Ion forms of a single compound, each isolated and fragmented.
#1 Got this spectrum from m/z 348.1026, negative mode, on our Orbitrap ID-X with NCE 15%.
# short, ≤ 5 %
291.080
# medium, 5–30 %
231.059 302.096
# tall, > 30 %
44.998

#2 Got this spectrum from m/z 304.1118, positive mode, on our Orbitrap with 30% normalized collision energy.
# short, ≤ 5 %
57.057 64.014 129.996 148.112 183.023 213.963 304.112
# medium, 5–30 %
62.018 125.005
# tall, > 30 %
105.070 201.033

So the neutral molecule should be 303.1044 from 348.1026 as [M+HCOO]-, 303.1045 from 304.1118 as [M+H]+.
Q: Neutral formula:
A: C15H17N3O2S
Q: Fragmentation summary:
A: from the [M+HCOO]- precursor, 302.096 C15H16N3O2S-; 231.059 C12H11N2OS-
Q: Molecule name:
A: N2-ETHYL-N4-(2-PHENYLETHYL)-1,3-THIAZOLE-2,4-DICARBOXAMIDE
Q: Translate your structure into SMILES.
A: CCNC(=O)c1nc(C(=O)NCCc2ccccc2)cs1
